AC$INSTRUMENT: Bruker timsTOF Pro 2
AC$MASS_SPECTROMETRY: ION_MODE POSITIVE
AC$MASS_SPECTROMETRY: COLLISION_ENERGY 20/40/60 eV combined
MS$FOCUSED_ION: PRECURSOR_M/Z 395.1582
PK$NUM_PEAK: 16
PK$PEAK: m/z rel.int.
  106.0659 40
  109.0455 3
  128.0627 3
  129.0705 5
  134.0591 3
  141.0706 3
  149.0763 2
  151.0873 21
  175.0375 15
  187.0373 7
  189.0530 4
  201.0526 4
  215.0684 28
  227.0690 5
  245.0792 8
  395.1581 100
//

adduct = [M+H]+
formula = C20H21F3N2O3
groups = amide, benzene ring, pyridine, trifluoromethyl
smiles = O=C(CCc1ccncc1)NC1(c2cccc(OC(F)(F)F)c2)CCOCC1
